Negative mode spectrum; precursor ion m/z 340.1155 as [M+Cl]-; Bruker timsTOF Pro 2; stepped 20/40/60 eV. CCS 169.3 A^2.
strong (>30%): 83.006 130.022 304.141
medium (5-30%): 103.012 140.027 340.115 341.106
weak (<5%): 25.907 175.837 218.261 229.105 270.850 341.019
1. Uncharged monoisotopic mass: 305.1463
2. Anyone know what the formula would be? C12H18F3N5O
3. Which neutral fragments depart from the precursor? ClH (hydrogen chloride) to 304.141
4. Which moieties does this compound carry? amide, tertiary amine, pyrrolidine, trifluoromethyl
5. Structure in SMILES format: CC1C(C(=O)NCC(n2cncn2)C(F)(F)F)CCN1C
6. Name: rac-(2R,3R)-1,2-dimethyl-N-[3,3,3-trifluoro-2-(1H-1,2,4-triazol-1-yl)propyl]pyrrolidine-3-carboxamide
